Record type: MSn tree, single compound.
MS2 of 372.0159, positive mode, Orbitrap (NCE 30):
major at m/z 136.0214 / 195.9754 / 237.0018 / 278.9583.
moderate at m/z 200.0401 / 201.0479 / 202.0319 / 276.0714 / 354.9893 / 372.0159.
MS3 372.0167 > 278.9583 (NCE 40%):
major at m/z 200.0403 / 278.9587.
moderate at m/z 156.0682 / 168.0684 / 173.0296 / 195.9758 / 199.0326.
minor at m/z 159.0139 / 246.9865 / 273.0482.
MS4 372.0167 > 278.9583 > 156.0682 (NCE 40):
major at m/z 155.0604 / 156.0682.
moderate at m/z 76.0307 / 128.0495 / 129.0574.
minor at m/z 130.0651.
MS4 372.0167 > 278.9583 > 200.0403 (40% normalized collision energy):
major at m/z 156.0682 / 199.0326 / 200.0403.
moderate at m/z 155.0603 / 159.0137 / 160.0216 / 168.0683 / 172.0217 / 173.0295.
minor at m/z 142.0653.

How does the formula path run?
C17H15BrN3S+ -(C6H7N)-> C11H8BrN2S+ -(CBrS)-> C10H8N2+
C17H15BrN3S+ -(C6H7N)-> C11H8BrN2S+ -(Br)-> C11H8N2S+
1. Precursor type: [M+H]+
2. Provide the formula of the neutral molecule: C17H14BrN3S
3. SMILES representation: Cc1c(C(=S)Nc2ccccc2)cnn1-c1ccc(Br)cc1
4. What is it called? 1-(4-bromophenyl)-5-methyl-N-phenyl-1H-pyrazole-4-carbothioamide
